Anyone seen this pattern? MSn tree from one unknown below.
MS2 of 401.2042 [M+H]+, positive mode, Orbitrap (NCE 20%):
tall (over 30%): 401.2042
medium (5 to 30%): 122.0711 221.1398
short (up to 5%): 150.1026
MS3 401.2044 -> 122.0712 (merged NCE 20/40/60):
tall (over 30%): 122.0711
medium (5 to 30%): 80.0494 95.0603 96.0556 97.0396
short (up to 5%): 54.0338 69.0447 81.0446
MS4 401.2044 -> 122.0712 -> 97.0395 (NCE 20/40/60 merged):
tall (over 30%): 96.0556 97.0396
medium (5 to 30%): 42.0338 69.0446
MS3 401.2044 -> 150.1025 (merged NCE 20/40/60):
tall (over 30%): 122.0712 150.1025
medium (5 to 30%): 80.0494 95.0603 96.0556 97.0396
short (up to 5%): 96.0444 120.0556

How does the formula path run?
C18H25N8O3+ -(C12H17N5O3)-> C6H8N3+
C18H25N8O3+ -(C10H13N5O3)-> C8H12N3+
{"formula": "C18H24N8O3", "smiles": "c1(=O)c2c(ncn2CC(O)CN2CCN(c3ncccn3)CC2)n(C)c(=O)n1C"}
